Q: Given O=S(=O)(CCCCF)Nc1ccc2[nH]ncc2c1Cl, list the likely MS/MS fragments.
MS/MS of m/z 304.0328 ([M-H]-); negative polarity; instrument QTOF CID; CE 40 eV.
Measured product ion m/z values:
MINOR: 102.023; 137.998; 139.006; 192.995; 304.034 [C11H12ClFN3O2S-]. MAJOR: 129.033; 165.010; 166.018 [C7H5ClN3-].
CCS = 164.2
